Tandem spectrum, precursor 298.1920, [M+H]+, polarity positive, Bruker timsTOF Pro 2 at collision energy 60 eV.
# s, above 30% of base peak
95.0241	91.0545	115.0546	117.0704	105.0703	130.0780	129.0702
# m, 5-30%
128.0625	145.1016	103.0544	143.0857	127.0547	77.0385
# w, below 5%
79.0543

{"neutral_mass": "297.1841", "precursor_ion": "C18H24N3O+", "fragments": "117.0704 C9H9+; 115.0546 C9H7+; 105.0703 C8H9+; 95.0241 C4H3N2O+; 91.0545 C7H7+", "diagnostic_ions": "91.0545 = benzyl/tropylium", "formula": "C18H23N3O", "rdbe": "9", "groups": "amide; benzene ring; pyrazole", "smiles": "CC(C)n1cc(C(=O)NCC2CCCc3ccccc32)cn1"}
